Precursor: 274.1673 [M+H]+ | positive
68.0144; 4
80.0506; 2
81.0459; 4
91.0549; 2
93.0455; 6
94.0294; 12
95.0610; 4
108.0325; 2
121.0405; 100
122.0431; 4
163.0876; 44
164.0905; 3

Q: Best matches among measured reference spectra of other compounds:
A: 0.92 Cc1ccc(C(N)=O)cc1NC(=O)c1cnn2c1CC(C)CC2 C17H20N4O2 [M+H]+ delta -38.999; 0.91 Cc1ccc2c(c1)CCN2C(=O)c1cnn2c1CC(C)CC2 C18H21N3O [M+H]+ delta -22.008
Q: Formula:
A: C14H19N5O
Q: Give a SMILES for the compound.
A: C1(C)CCn2ncc(C(=O)Nc3c(C)n[nH]c3C)c2C1
Q: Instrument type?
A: Bruker timsTOF Pro 2
Q: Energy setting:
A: 60 eV
